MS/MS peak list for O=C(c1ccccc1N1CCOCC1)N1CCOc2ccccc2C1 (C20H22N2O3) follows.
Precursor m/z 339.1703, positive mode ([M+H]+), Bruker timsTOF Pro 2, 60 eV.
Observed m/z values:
# HIGH
77.0388 [C6H5+] 91.0545 [C7H7+] 105.0338 [C7H5O+] 115.0545 [C9H7+] 117.0577 [C8H7N+] 132.0811 [C9H10N+] 144.0811 [C10H10N+] 160.0760 [C10H10NO+]
CCS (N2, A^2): 170.9
